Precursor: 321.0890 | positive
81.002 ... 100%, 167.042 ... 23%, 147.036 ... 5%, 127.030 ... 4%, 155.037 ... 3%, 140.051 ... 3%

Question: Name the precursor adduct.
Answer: [M+H]+
Question: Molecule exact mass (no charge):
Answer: 320.0806
Question: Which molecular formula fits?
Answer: C13H15F3N2O2S
Question: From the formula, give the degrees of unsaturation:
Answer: 6
Question: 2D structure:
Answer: N#Cc1cc(NC(C)CCS(C)(=O)=O)ccc1C(F)(F)F
Question: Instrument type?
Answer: Bruker timsTOF Pro 2
Question: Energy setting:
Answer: 60 eV
Question: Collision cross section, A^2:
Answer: 165.9
